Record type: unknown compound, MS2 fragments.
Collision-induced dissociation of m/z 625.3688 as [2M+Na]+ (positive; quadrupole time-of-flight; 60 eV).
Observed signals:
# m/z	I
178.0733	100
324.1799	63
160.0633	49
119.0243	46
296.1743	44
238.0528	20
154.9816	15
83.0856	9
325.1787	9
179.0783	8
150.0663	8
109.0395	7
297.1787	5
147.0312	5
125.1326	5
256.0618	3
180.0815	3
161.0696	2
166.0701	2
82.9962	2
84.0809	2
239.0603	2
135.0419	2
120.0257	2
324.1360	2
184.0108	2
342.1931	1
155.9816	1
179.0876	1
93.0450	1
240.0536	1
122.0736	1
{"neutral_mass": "301.1903", "precursor_ion": "C32H46N10NaO2+", "fragments": "324.1799 C16H23N5NaO+; 178.0733 C7H8N5O+; 160.0633 C7H6N5+", "formula": "C16H23N5O", "rdbe": "8", "groups": "amide, pyridine", "name": "N-(2-tert-butylcyclopentyl)-N-methyl-1H-[1,2,3]triazolo[4,5-b]pyridine-5-carboxamide", "smiles": "CN(C(=O)c1ccc2[nH]nnc2n1)C1CCCC1C(C)(C)C"}
